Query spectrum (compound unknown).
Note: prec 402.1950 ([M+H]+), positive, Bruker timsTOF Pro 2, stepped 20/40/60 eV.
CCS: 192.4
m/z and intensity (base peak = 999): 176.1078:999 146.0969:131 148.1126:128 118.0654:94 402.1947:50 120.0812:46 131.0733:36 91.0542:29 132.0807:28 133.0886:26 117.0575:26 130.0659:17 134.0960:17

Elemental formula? C22H28ClN3O2
Canonical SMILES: Clc1ccccc1CNC(=O)CCN(C)Cc1ccccc1N1CCOCC1
